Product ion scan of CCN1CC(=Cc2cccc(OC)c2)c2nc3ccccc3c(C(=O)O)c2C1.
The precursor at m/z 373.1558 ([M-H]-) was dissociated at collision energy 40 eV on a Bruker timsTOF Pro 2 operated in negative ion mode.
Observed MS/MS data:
m/z 166.066: 11 C12H8N-
m/z 167.062: 13 C11H7N2-
m/z 180.068: 12
m/z 193.077: 16 C13H9N2-
m/z 285.104: 40 C19H13N2O-
m/z 286.123: 9 C20H16NO-
m/z 299.120: 46 C20H15N2O-
m/z 301.136: 30 C20H17N2O-
m/z 329.166: 100 C22H21N2O-
CCS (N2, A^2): 201.9
